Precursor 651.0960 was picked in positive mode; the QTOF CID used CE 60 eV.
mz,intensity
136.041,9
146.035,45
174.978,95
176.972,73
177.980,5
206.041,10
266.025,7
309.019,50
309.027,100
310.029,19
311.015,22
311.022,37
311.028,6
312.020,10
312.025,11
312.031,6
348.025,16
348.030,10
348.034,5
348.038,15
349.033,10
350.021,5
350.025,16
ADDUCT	[2M+H]+
NEUTRAL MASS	325.0430
FORMULA	C14H10ClF2N3O2
SMILES	NC(=O)Nc1cccc(NC(=O)c2cc(F)c(F)cc2Cl)c1
NAME	N-[3-(carbamoylamino)phenyl]-2-chloro-4,5-difluorobenzamide
